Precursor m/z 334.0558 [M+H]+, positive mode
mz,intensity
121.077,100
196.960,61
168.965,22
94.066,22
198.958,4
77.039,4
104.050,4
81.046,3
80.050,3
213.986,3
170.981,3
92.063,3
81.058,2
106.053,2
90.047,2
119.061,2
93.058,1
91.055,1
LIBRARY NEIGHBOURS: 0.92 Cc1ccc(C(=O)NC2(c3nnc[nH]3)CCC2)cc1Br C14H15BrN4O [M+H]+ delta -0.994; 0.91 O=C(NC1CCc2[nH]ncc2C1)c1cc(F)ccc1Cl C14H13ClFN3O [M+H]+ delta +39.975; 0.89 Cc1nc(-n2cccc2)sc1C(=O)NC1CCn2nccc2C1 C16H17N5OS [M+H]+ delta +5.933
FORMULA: C15H16BrN3O
FRAGMENTS: 196.960 C8H6BrO+, 168.965 C7H6Br+, 121.077 C7H9N2+, 104.050 C7H6N+, 94.066 C6H8N+, 81.046 C4H5N2+, 77.039 C6H5+
NAME: 3-bromo-4-methyl-N-(4,5,6,7-tetrahydro-1H-indazol-5-yl)benzamide
SMILES: C1c2cn[nH]c2CCC1NC(=O)c1ccc(C)c(Br)c1
INSTRUMENT: Bruker timsTOF Pro 2
COLLISION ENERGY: 40 eV
CCS: 180.0
